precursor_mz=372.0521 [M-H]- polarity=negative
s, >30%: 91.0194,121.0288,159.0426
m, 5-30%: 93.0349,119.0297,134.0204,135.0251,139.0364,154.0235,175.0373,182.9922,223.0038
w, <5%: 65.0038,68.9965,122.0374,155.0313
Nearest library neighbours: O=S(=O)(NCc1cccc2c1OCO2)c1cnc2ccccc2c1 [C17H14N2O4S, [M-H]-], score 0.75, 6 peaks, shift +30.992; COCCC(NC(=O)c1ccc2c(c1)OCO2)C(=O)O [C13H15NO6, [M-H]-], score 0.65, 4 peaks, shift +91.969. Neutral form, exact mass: 373.0596. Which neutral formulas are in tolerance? C13H19Cl2F2N3OS (0.0 ppm), C16H14F3NO4S (-0.5 ppm), C15H16ClNO8 (+7.9 ppm), C25H11NOS (+8.7 ppm); 147 CHNOPSFCl formulas within 10 ppm. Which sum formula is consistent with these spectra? C16H14F3NO4S. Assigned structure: O=S(=O)(NCc1cccc2c1OCO2)c1ccc(CC(F)(F)F)cc1. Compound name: N-[(1,3-dioxaindan-4-yl)methyl]-4-(2,2,2-trifluoroethyl)benzene-1-sulfonamide. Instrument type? Bruker timsTOF Pro 2. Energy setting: 60 eV. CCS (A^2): 183.0.
